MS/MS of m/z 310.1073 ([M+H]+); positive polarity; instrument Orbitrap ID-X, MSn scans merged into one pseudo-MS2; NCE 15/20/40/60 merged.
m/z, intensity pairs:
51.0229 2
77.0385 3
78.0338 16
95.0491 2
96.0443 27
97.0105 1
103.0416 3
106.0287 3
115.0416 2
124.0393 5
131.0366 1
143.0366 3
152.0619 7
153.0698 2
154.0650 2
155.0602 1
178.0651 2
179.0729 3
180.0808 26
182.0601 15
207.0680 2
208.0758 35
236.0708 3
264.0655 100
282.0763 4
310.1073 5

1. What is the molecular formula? C18H15NO4
2. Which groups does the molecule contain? ester, benzene ring, pyridine
3. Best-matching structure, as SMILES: CCOC(=O)c1cc(Oc2ccccc2)c2ccccn2c1=O
